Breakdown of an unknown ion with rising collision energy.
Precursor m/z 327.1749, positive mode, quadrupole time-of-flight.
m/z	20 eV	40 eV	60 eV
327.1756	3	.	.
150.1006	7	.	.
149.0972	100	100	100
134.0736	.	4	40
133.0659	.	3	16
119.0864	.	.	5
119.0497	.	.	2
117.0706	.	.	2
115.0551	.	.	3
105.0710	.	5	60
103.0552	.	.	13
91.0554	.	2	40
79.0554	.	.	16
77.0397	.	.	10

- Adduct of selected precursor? [M+H]+
- Product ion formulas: 149.0972 C10H13O+, 134.0736 C9H10O+, 133.0659 C9H9O+, 105.0710 C8H9+, 103.0552 C8H7+, 91.0554 C7H7+, 77.0397 C6H5+
- Molecular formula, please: C16H26N2O3S
- Structural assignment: CCNS(=O)(=O)C1CCN(Cc2cc(C)c(OC)c(C)c2)C1
